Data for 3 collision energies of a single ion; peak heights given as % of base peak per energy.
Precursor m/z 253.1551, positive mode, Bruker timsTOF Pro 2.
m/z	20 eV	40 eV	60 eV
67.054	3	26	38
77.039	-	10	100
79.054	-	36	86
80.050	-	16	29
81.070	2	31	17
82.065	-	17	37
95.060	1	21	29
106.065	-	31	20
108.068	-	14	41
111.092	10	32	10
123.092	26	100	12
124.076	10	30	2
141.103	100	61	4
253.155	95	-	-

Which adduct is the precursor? [M+H]+
Fragment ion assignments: 141.103 C7H13N2O+; 123.092 C7H11N2+; 111.092 C6H11N2+; 108.068 C6H8N2+; 95.060 C5H7N2+; 81.070 C6H9+; 79.054 C6H7+; 67.054 C5H7+
What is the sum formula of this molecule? C13H20N2O3
Resolved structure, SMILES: C1CCC(Cc2noc(C3CCOCC3)n2)OC1
